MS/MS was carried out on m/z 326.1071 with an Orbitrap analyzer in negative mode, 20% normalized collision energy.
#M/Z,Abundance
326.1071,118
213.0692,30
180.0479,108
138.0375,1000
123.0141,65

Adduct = [M-H]-
Formula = C16H17N5OS
Fragments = 180.0479 C9H10NOS-; 138.0375 C7H8NS-; 123.0141 C6H5NS-
Smiles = CSc1ccc(NC(=O)CCNc2cnc3cnccn23)cc1
Name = 3-({IMIDAZO[1,2-A]PYRAZIN-3-YL}AMINO)-N-[4-(METHYLSULFANYL)PHENYL]PROPANAMIDE
